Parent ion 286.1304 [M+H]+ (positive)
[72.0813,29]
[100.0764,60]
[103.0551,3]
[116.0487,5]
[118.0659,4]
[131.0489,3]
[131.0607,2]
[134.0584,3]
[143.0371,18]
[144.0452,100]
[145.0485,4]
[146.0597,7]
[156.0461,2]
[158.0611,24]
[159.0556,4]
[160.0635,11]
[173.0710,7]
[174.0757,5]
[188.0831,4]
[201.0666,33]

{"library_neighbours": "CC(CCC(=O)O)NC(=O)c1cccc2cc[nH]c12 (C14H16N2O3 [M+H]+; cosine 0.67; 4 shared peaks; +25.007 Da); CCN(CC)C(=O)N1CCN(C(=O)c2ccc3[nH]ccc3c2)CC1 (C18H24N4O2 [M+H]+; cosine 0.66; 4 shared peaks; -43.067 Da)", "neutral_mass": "285.1226", "formula": "C14H15N5O2", "precursor_ion": "C14H16N5O2+", "fragments": "100.0764 C5H10NO+; 72.0813 C4H10N+", "smiles": "CC(C)NC(=O)Cn1nnc(-c2cc3ccccc3o2)n1", "name": "2-[5-(1-benzofuran-2-yl)-2H-1,2,3,4-tetrazol-2-yl]-N-(propan-2-yl)acetamide", "instrument": "Bruker timsTOF Pro 2", "collision_energy": "40 eV"}
